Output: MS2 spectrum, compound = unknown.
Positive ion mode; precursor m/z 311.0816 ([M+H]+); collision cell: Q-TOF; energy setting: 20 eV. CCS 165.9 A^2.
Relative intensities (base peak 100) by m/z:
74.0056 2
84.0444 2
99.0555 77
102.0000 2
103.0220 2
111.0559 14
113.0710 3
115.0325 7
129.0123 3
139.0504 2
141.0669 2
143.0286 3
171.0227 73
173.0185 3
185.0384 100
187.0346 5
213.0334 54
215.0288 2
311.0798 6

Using [M+H]+, the arithmetic 311.0816 - 1.0073 gives 310.0743 Da for M.
65 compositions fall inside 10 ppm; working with C12H14N4O4S (+2.4 ppm; RDBE 8).
Fragment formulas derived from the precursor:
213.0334 C8H9N2O3S+, loss of C4H6N2O
185.0384 C7H9N2O2S+, loss of C5H6N2O2
171.0227 C6H7N2O2S+, loss of C6H8N2O2
111.0559 C5H7N2O+, loss of C7H8N2O3S
99.0555 C4H7N2O+, loss of C8H8N2O3S
Everything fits C(SCC(=O)Nc1cc(C)on1)C(=O)Nc1cc(C)on1, a C12H14N4O4S molecule.
